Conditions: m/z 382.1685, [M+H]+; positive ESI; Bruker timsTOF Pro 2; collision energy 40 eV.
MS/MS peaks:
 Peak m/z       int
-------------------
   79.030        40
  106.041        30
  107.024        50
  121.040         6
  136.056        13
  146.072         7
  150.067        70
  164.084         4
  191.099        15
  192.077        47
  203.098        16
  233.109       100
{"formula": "C20H20FN5O2", "smiles": "Cc1nn(-c2ccccc2F)c(C)c1C1COCCN1C(=O)c1cnccn1", "name": "3-[1-(2-fluorophenyl)-3,5-dimethyl-1H-pyrazol-4-yl]-4-(pyrazine-2-carbonyl)morpholine"}
